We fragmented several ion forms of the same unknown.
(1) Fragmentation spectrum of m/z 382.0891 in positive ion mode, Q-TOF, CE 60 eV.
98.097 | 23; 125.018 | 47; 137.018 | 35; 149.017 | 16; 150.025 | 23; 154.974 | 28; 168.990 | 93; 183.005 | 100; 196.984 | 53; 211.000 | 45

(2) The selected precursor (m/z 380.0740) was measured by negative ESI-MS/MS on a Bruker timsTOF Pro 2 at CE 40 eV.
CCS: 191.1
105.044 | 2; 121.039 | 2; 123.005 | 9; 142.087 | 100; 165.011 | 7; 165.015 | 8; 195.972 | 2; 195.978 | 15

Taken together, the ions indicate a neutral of 381.0818 from 382.0891 as [M+H]+; 381.0813 from 380.0740 as [M-H]-.
1. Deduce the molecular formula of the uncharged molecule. C16H19N3O4S2
2. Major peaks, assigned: from the [M+H]+ precursor, 211.000 C8H7N2OS2+; 196.984 C7H5N2OS2+; 183.005 C7H7N2S2+; 168.990 C6H5N2S2+; 125.018 C5H5N2S+
3. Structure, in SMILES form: CC1CCC(C(=O)O)CN1C(=O)CSCc1cc(=O)n2ccsc2n1
